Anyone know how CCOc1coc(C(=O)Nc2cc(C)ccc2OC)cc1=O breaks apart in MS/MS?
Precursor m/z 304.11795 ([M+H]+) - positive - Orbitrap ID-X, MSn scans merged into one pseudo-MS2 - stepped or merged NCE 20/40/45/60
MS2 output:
51.02294; 4% "C4H3+" | 55.01791; 3% | 67.01785; 5% "C4H3O+" | 67.05415; 4% | 77.03847; 9% "C6H5+" |
91.05417; 5% "C7H7+" | 94.06504; 29% "C6H8N+" | 95.01278; 3% "C5H3O2+" | 95.04903; 6% "C6H7O+" | 113.02331; 62% "C5H5O3+" |
122.06010; 36% "C7H8NO+" | 137.08353; 27% "C8H11NO+" | 139.00268; 5% "C6H3O4+" | 176.07113; 3% | 184.07574; 2% "C12H10NO+" |
216.06623; 3% "C12H10NO3+" | 244.06133; 4% "C13H10NO4+" | 258.07623; 19% "C14H12NO4+" | 276.08671; 21% "C14H14NO5+" | 304.11769; 100% "C16H18NO5+"
